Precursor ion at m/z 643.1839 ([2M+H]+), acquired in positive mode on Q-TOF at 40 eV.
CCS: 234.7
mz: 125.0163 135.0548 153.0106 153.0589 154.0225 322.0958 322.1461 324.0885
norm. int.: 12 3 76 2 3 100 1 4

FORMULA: C15H16ClN3O3
PRECURSOR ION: C30H33Cl2N6O6+
SMILES: Cc1ccc(Cl)cc1C(=O)NC1COCC1Oc1cn[nH]c1
